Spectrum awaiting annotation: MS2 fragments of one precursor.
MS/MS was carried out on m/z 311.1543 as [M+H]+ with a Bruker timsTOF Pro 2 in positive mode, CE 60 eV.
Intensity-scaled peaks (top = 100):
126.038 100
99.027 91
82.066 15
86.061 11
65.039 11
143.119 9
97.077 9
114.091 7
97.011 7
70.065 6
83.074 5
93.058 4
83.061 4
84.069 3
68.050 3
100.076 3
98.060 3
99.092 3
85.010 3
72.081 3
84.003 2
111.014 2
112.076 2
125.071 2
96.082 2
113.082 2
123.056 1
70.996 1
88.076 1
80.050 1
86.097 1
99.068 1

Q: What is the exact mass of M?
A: 310.1463
Q: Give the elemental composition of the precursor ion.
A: C14H23N4O2S+
Q: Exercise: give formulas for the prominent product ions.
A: 143.119 C7H15N2O+; 126.038 C6H8NS+; 114.091 C6H12NO+; 97.077 C5H9N2+; 97.011 C5H5S+; 86.061 C4H8NO+; 82.066 C5H8N+; 65.039 C5H5+
Q: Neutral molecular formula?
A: C14H22N4O2S
Q: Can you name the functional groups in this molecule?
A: tertiary amine; urea; morpholine; pyrrolidine; thiazole
Q: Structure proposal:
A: CCc1cnc(CNC(=O)N2CC3OCCN(C)C3C2)s1
Q: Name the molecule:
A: (4aS,7aR)-N-[(5-ethyl-1,3-thiazol-2-yl)methyl]-4-methyl-octahydropyrrolo[3,4-b][1,4]oxazine-6-carboxamide
